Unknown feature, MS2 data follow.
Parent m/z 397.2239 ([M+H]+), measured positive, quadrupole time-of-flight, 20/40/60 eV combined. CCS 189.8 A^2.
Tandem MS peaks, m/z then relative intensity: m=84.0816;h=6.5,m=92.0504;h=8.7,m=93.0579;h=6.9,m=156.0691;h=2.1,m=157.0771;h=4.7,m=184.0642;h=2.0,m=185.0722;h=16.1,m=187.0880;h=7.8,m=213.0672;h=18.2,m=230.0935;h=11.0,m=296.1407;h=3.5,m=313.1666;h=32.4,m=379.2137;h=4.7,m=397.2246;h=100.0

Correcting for [M+H]+, the parent compound comes out at 397.2239 - 1.0073 = 396.2166 Da.
Exam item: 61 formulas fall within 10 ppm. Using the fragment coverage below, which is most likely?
C22H28N4O3 +1.2 ppm, 100%
C17H29ClN8O +3.4 ppm, 85%
C16H29N8O2P +3.8 ppm, 85%
Going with C22H28N4O3 here - most fragments fit it, +1.2 ppm off, RDBE 11.
Going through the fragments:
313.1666 C17H21N4O2+, loss of C5H8O
230.0935 C12H12N3O2+, loss of C10H17NO
213.0672 C12H9N2O2+, loss of C10H20N2O
185.0722 C11H9N2O+, loss of C11H20N2O2
92.0504 C6H6N+, loss of C16H23N3O3
Substructure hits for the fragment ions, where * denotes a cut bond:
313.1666 *N1CCC(NC(=O)c2ncccc2OCc2ccncc2)CC1
230.0935 *NC(=O)c1ncccc1OCc1ccncc1
213.0672 *C(=O)c1ncccc1OCc1ccncc1
185.0722 *c1ncccc1OCc1ccncc1
Hit: N-[1-(3-methylbutanoyl)piperidin-4-yl]-3-[(pyridin-4-yl)methoxy]pyridine-2-carboxamide, C22H28N4O3, CC(C)CC(=O)N1CCC(NC(=O)c2ncccc2OCc2ccncc2)CC1
